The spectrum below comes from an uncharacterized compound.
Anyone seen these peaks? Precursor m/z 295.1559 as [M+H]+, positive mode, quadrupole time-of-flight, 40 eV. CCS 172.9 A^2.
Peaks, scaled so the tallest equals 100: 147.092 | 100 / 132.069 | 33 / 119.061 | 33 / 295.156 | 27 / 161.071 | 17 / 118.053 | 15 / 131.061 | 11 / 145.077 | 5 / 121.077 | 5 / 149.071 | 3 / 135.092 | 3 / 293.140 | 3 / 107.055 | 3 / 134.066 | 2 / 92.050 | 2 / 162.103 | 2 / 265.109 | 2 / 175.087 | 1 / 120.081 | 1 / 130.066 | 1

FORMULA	C17H18N4O
SMILES	Cc1ccc2oc(N3CCC(c4ncccn4)CC3)nc2c1
